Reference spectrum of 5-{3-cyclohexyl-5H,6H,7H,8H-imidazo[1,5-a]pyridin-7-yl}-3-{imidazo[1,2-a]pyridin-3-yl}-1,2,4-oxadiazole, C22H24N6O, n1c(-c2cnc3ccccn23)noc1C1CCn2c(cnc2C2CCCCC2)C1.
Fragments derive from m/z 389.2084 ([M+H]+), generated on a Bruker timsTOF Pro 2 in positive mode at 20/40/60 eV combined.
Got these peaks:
[118.053, 6];
[149.108, 7];
[159.068, 79];
[163.124, 4];
[175.124, 8];
[203.155, 38];
[231.150, 27];
[389.209, 100]
CCS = 198.6
